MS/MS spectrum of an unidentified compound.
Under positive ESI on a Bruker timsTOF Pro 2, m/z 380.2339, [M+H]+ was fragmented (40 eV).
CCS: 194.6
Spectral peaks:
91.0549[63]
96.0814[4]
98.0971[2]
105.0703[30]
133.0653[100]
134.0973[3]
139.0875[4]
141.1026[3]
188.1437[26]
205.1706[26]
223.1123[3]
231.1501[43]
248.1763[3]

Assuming [M+H]+, subtracting the adduct gives 380.2339 - 1.0073 = 379.2266 Da for the neutral.
Accurate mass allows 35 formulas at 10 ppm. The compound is C23H29N3O2 (+1.7 ppm, 11 rings plus double bonds).
Given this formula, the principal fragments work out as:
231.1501 C14H19N2O+, loss of C9H11NO
205.1706 C13H21N2+, loss of C10H9NO2
133.0653 C9H9O+, loss of C14H21N3O
105.0703 C8H9+, loss of C15H21N3O2
91.0549 C7H7+, loss of C16H23N3O2; benzyl/tropylium
Assign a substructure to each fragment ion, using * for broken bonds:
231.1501 *C(=O)NCC1CCCN(Cc2ccccc2)C1
205.1706 *NCC1CCCN(Cc2ccccc2)C1
133.0653 *C1CCOc2ccccc21
91.0549 *Cc1ccccc1
Record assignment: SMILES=O=C(NCC1CCCN(Cc2ccccc2)C1)NC1CCOc2ccccc21; formula=C23H29N3O2
